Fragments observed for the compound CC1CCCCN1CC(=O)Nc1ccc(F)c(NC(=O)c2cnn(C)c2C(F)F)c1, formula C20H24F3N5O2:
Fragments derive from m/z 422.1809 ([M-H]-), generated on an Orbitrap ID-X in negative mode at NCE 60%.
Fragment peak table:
mz 135.0362 intens 62 (C7H4FN2-), mz 151.0310 intens 58 (C7H4FN2O-), mz 200.0265 intens 50, mz 222.0548 intens 41, mz 223.0625 intens 59, mz 242.0610 intens 60, mz 243.0687 intens 54 (C12H8FN4O-), mz 249.0419 intens 96, mz 263.0750 intens 37 (C12H9F2N4O-), mz 269.0482 intens 100 (C13H6FN4O2-), mz 272.1405 intens 25 (C15H18N3O2-), mz 274.1362 intens 77 (C15H17FN3O-)
